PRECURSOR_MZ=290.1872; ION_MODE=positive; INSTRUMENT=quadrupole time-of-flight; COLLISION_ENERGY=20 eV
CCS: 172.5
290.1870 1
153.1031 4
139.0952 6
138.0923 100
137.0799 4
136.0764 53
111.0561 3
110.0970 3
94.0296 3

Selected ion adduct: [M+H]+. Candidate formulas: C9H23N9S (+0.7 ppm), C13H24FN3O3 (-0.9 ppm), C14H28NO3P (-2.6 ppm), C16H23N3O2 (+3.1 ppm), C9H20FN9O (+8.4 ppm); 10 CHNOPSFCl formulas within 10 ppm. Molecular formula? C16H23N3O2. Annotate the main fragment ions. 153.1031 C8H13N2O+, 138.0923 C8H12NO+, 136.0764 C8H10NO+. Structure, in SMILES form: CC(C)n1cccc1C(=O)NC12CCCCC1NC(=O)C2. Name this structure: rac-N-[(3aR,7aS)-2-oxo-octahydro-1H-indol-3a-yl]-1-(propan-2-yl)-1H-pyrrole-2-carboxamide.
